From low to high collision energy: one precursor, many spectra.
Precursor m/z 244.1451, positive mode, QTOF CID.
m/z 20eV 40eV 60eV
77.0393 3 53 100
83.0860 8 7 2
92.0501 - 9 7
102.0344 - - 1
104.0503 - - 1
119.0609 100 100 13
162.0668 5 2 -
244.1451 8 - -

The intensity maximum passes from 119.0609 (C7H7N2+) at low energy to 77.0393 (C6H5+) at high energy.
adduct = [M+H]+
formula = C14H17N3O
smiles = c1ccc(-c2noc(NC3CCCCC3)n2)cc1
name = N-cyclohexyl-3-phenyl-1,2,4-oxadiazol-5-amine
